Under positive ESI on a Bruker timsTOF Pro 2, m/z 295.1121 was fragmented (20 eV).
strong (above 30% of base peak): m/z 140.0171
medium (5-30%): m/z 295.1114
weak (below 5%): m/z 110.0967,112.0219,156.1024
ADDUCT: [M+H]+
FORMULA: C14H18N2O3S
FRAGMENTS: 140.0171 C6H6NOS+; 112.0219 C5H6NS+
SMILES: O=C(O)C1C2CCCC2CN1C(=O)CCc1cscn1
NAME: 2-[3-(1,3-thiazol-4-yl)propanoyl]-octahydrocyclopenta[c]pyrrole-1-carboxylic acid
